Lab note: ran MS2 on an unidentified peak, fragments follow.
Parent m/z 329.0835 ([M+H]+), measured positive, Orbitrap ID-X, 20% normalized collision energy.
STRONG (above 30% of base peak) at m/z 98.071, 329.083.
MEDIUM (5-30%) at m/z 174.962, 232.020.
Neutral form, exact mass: 328.0761
Which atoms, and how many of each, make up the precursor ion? C13H18ClN4O2S+
How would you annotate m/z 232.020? C9H11ClNO2S+
Provide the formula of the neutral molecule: C13H17ClN4O2S
Calc. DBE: 7
Proposed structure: Cc1nc(C)n(C(C)CNS(=O)(=O)c2ccc(Cl)cc2)n1
